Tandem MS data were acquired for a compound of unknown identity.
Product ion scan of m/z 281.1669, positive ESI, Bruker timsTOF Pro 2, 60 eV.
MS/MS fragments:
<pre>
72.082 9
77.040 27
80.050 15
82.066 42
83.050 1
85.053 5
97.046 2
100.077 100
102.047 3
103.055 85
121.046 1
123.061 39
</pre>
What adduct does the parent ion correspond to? [M+H]+. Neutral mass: 280.1587. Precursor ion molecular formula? C15H22FN2O2+. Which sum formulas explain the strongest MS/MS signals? 123.061 C8H8F+; 100.077 C5H10NO+; 85.053 C4H7NO+; 82.066 C5H8N+; 72.082 C4H10N+. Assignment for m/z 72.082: C4H10N+. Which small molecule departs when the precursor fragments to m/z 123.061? C7H14N2O2. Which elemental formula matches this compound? C15H21FN2O2. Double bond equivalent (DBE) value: 6. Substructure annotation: amide; secondary amine; benzene ring; morpholine; aryl fluoride. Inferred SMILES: CC1OCCNC1C(=O)N(C)CCc1ccc(F)cc1.
